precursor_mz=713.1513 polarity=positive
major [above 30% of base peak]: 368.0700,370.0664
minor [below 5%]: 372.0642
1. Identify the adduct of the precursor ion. [2M+Na]+
2. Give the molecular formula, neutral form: C15H20ClNO4S
3. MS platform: Bruker timsTOF Pro 2
4. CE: 20 eV
5. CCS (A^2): 253.2
